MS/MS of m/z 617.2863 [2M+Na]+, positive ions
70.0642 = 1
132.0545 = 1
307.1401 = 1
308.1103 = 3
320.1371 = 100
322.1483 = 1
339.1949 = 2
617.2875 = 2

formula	C17H19N3O2
smiles	c12ccccc1C(C(=O)N1CCCC1c1noc(C)n1)CC2
instrument	Bruker timsTOF Pro 2
collision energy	20/40/60 eV combined
ccs	238.1
